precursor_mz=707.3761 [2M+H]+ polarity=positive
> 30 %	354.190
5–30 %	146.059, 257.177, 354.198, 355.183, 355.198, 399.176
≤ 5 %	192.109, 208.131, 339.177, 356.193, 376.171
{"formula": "C19H23N5O2", "fragments": "257.177 C15H21N4+; 146.059 C9H8NO+", "groups": "lactam; methoxy; secondary amine; nitrile; benzene ring; pyrazole", "smiles": "CCn1nccc1C1NC(=O)CCC1NCc1ccc(OC)c(C#N)c1", "instrument": "Bruker timsTOF Pro 2", "collision_energy": "40 eV", "ccs": "258.4"}
